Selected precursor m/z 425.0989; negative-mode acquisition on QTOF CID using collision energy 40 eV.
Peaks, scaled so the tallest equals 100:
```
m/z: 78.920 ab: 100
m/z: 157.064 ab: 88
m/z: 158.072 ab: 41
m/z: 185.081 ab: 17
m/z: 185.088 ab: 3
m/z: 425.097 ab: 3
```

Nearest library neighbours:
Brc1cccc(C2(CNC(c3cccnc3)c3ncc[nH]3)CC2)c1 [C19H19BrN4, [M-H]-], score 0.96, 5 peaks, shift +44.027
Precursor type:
[M-H]-
Predicted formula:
C21H23BrN4O
Assigned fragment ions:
185.081 C10H9N4-, 158.072 C9H8N3-, 157.064 C11H9O-, 78.920 Br-
Neutral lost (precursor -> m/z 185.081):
C11H13BrO
Structure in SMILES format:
Brc1ccc(C2(CNC(c3cccnc3)c3ncc[nH]3)CCOCC2)cc1
